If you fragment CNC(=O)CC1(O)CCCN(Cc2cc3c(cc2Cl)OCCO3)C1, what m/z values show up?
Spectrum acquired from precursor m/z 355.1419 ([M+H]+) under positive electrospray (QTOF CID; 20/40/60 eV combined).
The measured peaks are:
strong (>30%): 183.022 355.143
medium (5-30%): 91.055 155.027 157.006
weak (<5%): 75.023 111.000 127.032 138.997 165.011 337.132
Collision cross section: 179.7
